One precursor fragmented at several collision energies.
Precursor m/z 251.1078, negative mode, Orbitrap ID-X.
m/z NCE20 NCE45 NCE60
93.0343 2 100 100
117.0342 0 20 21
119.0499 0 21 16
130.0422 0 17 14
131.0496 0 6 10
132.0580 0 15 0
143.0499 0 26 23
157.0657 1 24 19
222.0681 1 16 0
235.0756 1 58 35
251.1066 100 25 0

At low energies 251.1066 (C17H15O2-) dominates the spectrum; 93.0343 (C6H5O-) does so at high energies.
{"adduct": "[M-H]-", "formula": "C17H16O2", "class": "Lignans, neolignans and related compounds", "smiles": "C=CC(C=Cc1ccc(O)cc1)c1ccc(O)cc1", "name": "(-)-nyasol"}
